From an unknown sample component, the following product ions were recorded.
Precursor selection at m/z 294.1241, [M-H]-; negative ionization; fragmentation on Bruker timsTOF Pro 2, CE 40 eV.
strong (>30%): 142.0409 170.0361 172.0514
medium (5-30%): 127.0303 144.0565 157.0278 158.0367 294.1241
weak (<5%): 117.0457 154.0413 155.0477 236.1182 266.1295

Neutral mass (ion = [M-H]-): 294.1241 + 1.0073 = 295.1314 Da.
For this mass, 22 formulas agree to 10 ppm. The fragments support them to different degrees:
C12H18ClN7 +0.5 ppm, 95%
C17H17N3O2 -2.4 ppm, 99%
C10H14FN9O +2.9 ppm, 100%
Fragment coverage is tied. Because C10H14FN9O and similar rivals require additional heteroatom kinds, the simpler C17H17N3O2 is chosen (-2.4 ppm; RDBE 11).
Assign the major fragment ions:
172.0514 C9H6N3O-, loss of C8H10O
170.0361 C9H4N3O-, loss of C8H12O
158.0367 C8H4N3O-, loss of C9H12O
144.0565 C8H6N3-, loss of C9H10O2
142.0409 C8H4N3-, loss of C9H12O2
Bond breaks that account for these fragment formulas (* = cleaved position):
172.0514 *N1CC(=O)Nc2ccc(C#N)cc21
170.0361 *N1CC(=O)Nc2ccc(C#N)cc21
Structure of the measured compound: 4-(2-{bicyclo[3.1.0]hexan-2-yl}acetyl)-2-oxo-1,2,3,4-tetrahydroquinoxaline-6-carbonitrile, C17H17N3O2, N#Cc1ccc2c(c1)N(C(=O)CC1CCC3CC13)CC(=O)N2.
